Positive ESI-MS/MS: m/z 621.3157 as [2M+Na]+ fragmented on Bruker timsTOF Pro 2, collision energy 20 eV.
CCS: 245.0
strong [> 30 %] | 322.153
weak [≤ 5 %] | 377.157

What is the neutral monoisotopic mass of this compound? 299.1634
Suggest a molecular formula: C17H21N3O2
Give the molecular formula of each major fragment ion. 322.153 C17H21N3NaO2+
DBE: 9
